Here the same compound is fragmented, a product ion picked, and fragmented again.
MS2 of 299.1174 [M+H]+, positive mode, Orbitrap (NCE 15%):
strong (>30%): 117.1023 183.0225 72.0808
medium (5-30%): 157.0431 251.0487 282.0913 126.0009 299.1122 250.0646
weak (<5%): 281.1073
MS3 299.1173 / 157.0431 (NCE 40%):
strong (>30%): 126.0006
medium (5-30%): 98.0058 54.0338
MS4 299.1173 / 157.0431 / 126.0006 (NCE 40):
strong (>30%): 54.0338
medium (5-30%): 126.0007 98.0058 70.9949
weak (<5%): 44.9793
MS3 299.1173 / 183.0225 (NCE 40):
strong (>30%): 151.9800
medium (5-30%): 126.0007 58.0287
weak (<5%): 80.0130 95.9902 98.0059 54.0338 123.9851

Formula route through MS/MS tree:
C12H19N4O3S+, minus C6H10N2O2 gives C6H9N2OS+, minus CH5N gives C5H4NOS+
C12H19N4O3S+, minus C5H12N2O gives C7H7N2O2S+
Molecular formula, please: C12H18N4O3S. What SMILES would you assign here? CNC(=O)c1ccsc1NC(=O)NC(C(N)=O)C(C)C.
